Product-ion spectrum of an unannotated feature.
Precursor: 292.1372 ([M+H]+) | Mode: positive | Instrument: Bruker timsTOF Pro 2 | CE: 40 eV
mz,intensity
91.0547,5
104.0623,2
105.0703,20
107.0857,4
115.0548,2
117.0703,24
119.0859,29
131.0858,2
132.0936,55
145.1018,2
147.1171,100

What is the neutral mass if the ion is [M+H]+? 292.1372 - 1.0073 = 291.1299 Da.
Of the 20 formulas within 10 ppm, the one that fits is C16H21NO2S (+2.1 ppm, RDBE 7).
Breaking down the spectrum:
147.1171 C11H15+, loss of C5H7NO2S
132.0936 C10H12+, loss of C6H10NO2S
119.0859 C9H11+, loss of C7H11NO2S
117.0703 C9H9+, loss of C7H13NO2S
91.0547 C7H7+, loss of C9H15NO2S; benzyl/tropylium
The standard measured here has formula C16H21NO2S and structure Cc1cc(CS(=O)Cc2ccc(C(C)(C)C)cc2)no1.
A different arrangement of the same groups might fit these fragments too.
